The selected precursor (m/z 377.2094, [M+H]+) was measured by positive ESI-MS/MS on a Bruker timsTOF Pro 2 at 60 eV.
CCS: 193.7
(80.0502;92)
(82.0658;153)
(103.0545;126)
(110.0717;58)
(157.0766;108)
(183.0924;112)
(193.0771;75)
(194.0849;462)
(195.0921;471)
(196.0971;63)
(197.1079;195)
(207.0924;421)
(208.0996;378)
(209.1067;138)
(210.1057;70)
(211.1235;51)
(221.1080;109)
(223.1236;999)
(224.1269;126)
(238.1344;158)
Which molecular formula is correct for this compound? C21H24N6O. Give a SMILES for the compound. C1(c2nccc(-c3ccccc3)n2)CCN(C(=O)CCCc2c[nH]nn2)CC1.
